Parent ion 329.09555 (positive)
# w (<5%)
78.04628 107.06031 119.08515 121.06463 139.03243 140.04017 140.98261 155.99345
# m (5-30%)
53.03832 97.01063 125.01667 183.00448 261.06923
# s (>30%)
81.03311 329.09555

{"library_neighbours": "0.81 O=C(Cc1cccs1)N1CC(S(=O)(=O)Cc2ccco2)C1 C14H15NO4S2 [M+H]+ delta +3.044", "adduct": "[M+H]+", "formula": "C17H16N2O3S", "precursor_ion": "C17H17N2O3S+", "fragments": "125.01667 C5H5N2S+; 81.03311 C5H5O+; 53.03832 C4H5+", "smiles": "c1coc(Cn2ccnc2SCC2COc3ccccc3O2)c1", "instrument": "Orbitrap ID-X, MSn scans merged into one pseudo-MS2", "collision_energy": "merged NCE 20/30/40/60"}
